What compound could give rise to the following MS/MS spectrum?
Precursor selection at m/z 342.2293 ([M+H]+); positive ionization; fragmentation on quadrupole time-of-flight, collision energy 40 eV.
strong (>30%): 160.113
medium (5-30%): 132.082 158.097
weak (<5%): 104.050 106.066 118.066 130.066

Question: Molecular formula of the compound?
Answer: C19H27N5O
Question: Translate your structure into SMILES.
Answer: c1cccc(N2CCCC(N(C)C(=O)Nc3cnn(C(C)C)c3)C2)c1
